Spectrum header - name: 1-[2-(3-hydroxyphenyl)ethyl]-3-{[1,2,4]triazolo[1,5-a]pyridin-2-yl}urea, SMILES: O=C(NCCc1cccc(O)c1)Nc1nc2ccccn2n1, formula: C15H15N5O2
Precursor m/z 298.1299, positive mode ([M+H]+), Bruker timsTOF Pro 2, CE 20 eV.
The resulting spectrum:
121.066 14
135.067 80
138.092 14
161.046 47
178.073 5
298.130 100
